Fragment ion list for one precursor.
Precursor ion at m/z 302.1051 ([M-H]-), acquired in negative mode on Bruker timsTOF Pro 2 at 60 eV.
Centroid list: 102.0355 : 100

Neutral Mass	303.1120
Precursor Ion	C17H12N5O-
Formula	C17H13N5O
Smiles	Cn1cnc(-c2cccc(NC(=O)c3cccc(C#N)c3)c2)n1
